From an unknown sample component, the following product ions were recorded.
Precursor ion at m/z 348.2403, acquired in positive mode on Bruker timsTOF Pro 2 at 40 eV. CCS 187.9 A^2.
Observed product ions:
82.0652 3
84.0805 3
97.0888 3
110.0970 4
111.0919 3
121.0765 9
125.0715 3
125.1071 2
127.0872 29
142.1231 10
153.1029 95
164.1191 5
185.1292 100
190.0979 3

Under [M+H]+, neutral M equals 348.2403 - 1.0073 = 347.2330 Da.
Searched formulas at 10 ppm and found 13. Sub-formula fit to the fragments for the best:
C15H30FN5O3 -0.7 ppm, 93%
C16H34N3O3P -2.2 ppm, 93%
C18H29N5O2 +2.6 ppm, 100%
C17H34ClN3O2 -2.7 ppm, 57%
C15H33N5O2S -7.1 ppm, 93%
The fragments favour C18H29N5O2 (+2.6 ppm; RDBE 7).
Annotated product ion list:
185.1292 C9H17N2O2+, loss of C9H13N3
164.1191 C9H14N3+, loss of C9H16N2O2
153.1029 C8H13N2O+, loss of C10H17N3O
142.1231 C8H16NO+, loss of C10H14N4O
127.0872 C6H11N2O+, loss of C12H19N3O
121.0765 C7H9N2+, loss of C11H21N3O2
110.0970 C7H12N+, loss of C11H18N4O2
Explained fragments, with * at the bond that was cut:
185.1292 *C(=O)NCC1CCCN1CCOC
164.1191 *N1CCN(c2ccccn2)CC1
153.1029 *CCN1CCCC1CNC(*)=O
142.1231 *CC1CCCN1CCOC
Assigned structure COCCN1CCCC1CNC(=O)N1CCN(c2ccccn2)CC1; molecular formula C18H29N5O2.
